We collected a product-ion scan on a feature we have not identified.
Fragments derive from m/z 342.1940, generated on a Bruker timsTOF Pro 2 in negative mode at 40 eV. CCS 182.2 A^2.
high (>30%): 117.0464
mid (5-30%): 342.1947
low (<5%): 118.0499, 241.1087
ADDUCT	[M-H]-
PRECURSOR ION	C18H24N5O2-
FORMULA	C18H25N5O2
SMILES	CN(C)C(=O)C1CCCN1CCCNC(=O)c1n[nH]c2ccccc12
